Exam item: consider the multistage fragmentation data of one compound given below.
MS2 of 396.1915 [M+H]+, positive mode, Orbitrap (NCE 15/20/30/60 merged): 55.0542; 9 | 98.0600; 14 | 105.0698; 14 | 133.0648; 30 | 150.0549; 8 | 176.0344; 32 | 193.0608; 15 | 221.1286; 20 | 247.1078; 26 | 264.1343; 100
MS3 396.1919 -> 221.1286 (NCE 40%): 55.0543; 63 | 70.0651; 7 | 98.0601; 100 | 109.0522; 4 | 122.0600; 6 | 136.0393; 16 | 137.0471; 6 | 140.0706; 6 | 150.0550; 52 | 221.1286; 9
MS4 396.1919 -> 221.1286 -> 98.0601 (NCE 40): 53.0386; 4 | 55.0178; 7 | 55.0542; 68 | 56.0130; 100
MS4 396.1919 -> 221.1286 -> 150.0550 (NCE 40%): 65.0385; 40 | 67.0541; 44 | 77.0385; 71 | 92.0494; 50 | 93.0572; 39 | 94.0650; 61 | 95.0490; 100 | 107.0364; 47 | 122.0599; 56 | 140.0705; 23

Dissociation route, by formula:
C22H26N3O4+ -(C10H9NO2)-> C12H17N2O2+ -(C7H9NO)-> C5H8NO+
C22H26N3O4+ -(C10H9NO2)-> C12H17N2O2+ -(C4H9N)-> C8H8NO2+
FORMULA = C22H25N3O4
SMILES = COc1ccc(C(=O)N2CCCC2)cc1NC(=O)NC1c2ccccc2CC1O
